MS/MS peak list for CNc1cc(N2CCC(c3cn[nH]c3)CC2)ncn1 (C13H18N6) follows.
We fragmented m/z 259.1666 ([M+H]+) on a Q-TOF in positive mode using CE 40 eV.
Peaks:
137.083[100] <C6H9N4+>
259.167[62] <C13H19N6+>
163.099[26] <C8H11N4+>
81.046[13] <C4H5N2+>
191.130[12] <C10H15N4+>
151.099[9] <C7H11N4+>
107.061[8] <C6H7N2+>
231.161[8]
125.083[7] <C5H9N4+>
215.130[7]
189.115[6] <C10H13N4+>
149.083[6] <C7H9N4+>
110.072[5] <C5H8N3+>
109.064[5] <C5H7N3+>
232.159[4]
93.046[4] <C5H5N2+>
